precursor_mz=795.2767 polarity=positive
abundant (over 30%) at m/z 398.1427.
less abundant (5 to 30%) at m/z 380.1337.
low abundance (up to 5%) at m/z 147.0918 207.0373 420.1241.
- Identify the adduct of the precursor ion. [2M+H]+
- Exact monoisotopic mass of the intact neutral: 397.1350
- Identify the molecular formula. C20H17F2N5O2
- Proposed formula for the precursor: C40H35F4N10O4+
- Deduced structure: O=C(NC1CCCN(c2cccnc2)C1=O)c1ccn(-c2c(F)cccc2F)n1
- Which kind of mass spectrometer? Bruker timsTOF Pro 2
- Which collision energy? 40 eV
- Collision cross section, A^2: 278.5
